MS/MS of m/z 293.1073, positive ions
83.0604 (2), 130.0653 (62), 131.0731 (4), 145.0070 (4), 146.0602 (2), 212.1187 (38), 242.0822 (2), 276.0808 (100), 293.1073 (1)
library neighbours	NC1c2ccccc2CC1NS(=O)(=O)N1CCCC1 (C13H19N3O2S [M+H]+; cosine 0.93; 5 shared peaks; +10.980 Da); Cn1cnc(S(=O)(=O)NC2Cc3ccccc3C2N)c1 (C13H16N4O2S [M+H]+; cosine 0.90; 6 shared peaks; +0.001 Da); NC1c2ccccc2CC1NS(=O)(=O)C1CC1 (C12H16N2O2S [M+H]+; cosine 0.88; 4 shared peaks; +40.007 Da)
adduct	[M+H]+
formula	C13H16N4O2S
fragments	276.0808 C13H14N3O2S+, 131.0731 C9H9N+, 130.0653 C9H8N+
neutral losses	H3N (ammonia) to 276.0808
name	N-[(1R,2R)-1-amino-2,3-dihydro-1H-inden-2-yl]-1-methyl-1H-pyrazole-5-sulfonamide
smiles	Cn1nccc1S(=O)(=O)NC1Cc2ccccc2C1N
instrument	Orbitrap ID-X
collision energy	NCE 15%
